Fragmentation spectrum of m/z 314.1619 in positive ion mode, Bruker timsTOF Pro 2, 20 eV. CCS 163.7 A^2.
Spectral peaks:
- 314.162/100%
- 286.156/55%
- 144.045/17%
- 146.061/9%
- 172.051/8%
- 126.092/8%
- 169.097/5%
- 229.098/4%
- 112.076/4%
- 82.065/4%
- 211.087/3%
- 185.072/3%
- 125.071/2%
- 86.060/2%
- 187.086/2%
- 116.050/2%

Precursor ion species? [M+H]+
What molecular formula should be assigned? C16H19N5O2
Propose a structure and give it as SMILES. CN1CCOC2CN(C(=O)c3ccccc3-n3ccnn3)CC21
